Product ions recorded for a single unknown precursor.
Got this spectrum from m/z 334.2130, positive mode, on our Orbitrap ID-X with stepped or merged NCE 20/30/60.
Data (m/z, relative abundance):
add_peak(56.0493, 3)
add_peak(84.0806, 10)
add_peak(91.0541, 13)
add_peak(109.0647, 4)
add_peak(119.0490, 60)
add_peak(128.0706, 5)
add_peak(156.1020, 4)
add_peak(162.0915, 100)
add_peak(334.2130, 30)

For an [M+H]+ ion, the uncharged species has mass 334.2130 - 1.0073 = 333.2057 Da.
We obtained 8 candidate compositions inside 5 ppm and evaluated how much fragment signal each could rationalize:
C11H27N9OS -0.6 ppm, 15%
C18H27N3O3 +1.4 ppm, 100%
C15H28FN3O4 -2.0 ppm, 13%
C16H29F2N3S +2.1 ppm, 13%
C12H28N7O2P +4.5 ppm, 20%
best_formula=C18H27N3O3 ppm_error=+1.4 rdbe=7
Main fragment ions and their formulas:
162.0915 C10H12NO+, loss of C8H16N2O2
156.1020 C8H14NO2+, loss of C10H14N2O
128.0706 C6H10NO2+, loss of C12H18N2O
119.0490 C8H7O+, loss of C10H21N3O2
91.0541 C7H7+, loss of C11H21N3O3
84.0806 C5H10N+, loss of C13H18N2O3; tetrahydropyridinium (piperidine type)
Compound: CCOC(=O)N1CCC(NCCNC(=O)c2ccccc2C)CC1; Formula: C18H27N3O3
